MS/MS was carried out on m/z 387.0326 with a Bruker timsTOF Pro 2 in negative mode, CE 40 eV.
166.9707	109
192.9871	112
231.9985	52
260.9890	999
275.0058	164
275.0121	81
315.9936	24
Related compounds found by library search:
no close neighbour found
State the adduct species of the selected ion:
[M-H]-
What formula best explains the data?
C17H13ClN4O3S
Annotated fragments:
275.0058 C13H8ClN2OS-, 260.9890 C12H6ClN2OS-
Structural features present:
amide; imide; urea; benzene ring; thiophene; pyrimidine; aryl chloride
Proposed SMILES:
O=C(COc1ncnc2scc(-c3ccc(Cl)cc3)c12)N1CCNC1=O
